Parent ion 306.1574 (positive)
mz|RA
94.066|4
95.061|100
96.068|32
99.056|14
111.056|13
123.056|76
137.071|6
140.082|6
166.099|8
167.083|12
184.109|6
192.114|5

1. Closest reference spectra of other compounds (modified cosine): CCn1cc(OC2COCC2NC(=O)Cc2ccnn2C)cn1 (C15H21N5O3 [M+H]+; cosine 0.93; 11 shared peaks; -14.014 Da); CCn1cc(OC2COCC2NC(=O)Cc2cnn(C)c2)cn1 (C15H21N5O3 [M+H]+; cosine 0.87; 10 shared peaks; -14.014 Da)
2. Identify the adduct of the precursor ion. [M+H]+
3. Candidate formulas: C14H19N5O3 (+4.4 ppm), C11H23ClF3N3O (+6.4 ppm), C9H20ClN9O (+7.2 ppm); 20 CHNOPSFCl formulas within 10 ppm
4. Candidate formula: C14H19N5O3
5. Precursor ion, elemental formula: C14H20N5O3+
6. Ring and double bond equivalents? 8
7. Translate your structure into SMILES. C1OCC(NC(=O)Cc2ccnn2C)C1Oc1cnn(C)c1
8. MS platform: Bruker timsTOF Pro 2
9. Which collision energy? 40 eV
